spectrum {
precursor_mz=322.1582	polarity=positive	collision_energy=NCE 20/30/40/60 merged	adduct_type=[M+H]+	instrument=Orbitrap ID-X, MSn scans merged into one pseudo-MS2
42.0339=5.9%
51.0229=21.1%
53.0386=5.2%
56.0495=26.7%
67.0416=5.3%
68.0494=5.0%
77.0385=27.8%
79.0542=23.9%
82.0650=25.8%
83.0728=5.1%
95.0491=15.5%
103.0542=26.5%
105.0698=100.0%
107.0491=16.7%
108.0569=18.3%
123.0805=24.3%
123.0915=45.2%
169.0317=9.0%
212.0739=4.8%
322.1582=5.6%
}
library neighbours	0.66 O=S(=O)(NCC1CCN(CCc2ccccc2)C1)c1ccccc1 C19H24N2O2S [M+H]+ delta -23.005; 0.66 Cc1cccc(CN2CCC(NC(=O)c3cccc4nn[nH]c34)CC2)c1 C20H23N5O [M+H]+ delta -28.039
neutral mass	321.1511
formula	C16H23N3O2S
name	N,2,5-trimethyl-N-[(1,3,5-trimethyl-1H-pyrazol-4-yl)methyl]benzenesulfonamide
smiles	Cc1ccc(C)c(S(=O)(=O)N(C)Cc2c(C)nn(C)c2C)c1
